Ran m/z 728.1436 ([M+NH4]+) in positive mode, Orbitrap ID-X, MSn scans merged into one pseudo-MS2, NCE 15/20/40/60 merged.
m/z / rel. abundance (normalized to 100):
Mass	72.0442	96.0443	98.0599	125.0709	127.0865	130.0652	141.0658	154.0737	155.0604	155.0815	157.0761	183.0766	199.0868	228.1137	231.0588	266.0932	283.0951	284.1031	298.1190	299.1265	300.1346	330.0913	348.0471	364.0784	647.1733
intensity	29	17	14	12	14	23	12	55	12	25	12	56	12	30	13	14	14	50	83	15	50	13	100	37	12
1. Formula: C31H30N6O6S4
2. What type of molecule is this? Indoles and derivatives / Pyrroloindoles
3. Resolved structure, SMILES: c1ccc2c(c1)NC1N3C(=O)C4(CO)SSC3(CC21n1cc(CC23SSC(CO)(C(=O)N2C)N(C)C3=O)c2ccccc21)C(=O)N4C
4. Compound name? Chetomin
